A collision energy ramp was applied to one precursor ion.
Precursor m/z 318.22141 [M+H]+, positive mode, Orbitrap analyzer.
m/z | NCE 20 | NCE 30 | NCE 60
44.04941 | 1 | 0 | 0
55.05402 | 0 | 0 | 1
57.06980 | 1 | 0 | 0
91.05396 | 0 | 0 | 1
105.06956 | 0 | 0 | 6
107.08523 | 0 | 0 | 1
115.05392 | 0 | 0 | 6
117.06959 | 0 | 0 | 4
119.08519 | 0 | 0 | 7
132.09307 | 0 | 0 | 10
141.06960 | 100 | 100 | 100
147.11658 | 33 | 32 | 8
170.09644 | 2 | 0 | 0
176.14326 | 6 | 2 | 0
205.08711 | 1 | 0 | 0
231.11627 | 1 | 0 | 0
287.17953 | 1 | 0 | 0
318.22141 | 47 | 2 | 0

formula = C23H27N
smiles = C(c1cccc2ccccc12)N(C)Cc1ccc(C(C)(C)C)cc1
name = butenafine
